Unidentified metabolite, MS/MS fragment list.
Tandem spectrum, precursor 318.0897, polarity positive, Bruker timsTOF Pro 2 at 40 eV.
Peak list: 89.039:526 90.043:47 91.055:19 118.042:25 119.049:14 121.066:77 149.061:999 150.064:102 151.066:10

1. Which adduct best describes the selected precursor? [M+H]+
2. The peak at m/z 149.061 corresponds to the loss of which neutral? C8H8ClNO
3. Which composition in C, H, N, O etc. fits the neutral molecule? C17H16ClNO3
4. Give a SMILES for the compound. COCc1ccc(C(=O)N2CCOc3c(Cl)cccc32)cc1
